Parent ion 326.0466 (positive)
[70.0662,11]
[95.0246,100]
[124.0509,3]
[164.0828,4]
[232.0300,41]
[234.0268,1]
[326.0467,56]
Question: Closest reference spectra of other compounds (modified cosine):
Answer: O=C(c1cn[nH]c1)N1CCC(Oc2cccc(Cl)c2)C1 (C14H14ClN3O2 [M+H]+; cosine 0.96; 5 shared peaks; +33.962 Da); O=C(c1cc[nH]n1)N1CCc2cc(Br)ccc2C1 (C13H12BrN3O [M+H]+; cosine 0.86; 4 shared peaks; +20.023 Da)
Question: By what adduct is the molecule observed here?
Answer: [M+H]+
Question: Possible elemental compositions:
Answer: C11H16ClNO6S (+2.0 ppm), C12H12ClN5O2S (-2.2 ppm), C14H13Cl2N3O2 (+2.6 ppm), C14H8N5O3P (+8.8 ppm); 88 CHNOPSFCl formulas within 10 ppm
Question: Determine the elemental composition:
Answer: C14H13Cl2N3O2
Question: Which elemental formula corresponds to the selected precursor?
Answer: C14H14Cl2N3O2+
Question: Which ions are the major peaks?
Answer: 232.0300 C10H12Cl2NO+; 95.0246 C4H3N2O+; 70.0662 C4H8N+
Question: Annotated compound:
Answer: 4-[3-(3,4-dichlorophenoxy)pyrrolidine-1-carbonyl]-1H-pyrazole
Question: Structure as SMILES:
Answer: O=C(c1cn[nH]c1)N1CCC(Oc2ccc(Cl)c(Cl)c2)C1
Question: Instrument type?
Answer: Bruker timsTOF Pro 2
Question: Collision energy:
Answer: stepped 20/40/60 eV
Question: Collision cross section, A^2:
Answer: 176.8
